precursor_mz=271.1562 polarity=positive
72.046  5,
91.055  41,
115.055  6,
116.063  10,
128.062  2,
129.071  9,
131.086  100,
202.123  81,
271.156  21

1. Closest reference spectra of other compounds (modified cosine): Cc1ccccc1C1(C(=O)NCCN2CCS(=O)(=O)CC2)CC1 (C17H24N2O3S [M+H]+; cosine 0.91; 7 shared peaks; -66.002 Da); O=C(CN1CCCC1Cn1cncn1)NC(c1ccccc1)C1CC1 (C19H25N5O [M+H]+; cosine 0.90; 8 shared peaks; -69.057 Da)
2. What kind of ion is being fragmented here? [M+H]+
3. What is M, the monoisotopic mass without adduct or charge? 270.1481
4. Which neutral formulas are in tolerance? C13H23N2O2P (-2.9 ppm), C15H18N4O (+3.2 ppm), C12H24F2O2S (+8.9 ppm); 16 CHNOPSFCl formulas within 10 ppm
5. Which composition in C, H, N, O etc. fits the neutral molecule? C15H18N4O
6. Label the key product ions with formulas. 202.123 C13H16NO+; 131.086 C10H11+; 129.071 C10H9+; 116.063 C9H8+; 91.055 C7H7+
7. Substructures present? amide; benzene ring
8. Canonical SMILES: O=C(CCn1ccnn1)NC1CCc2ccccc2C1
9. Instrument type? Bruker timsTOF Pro 2
10. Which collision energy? 20/40/60 eV combined
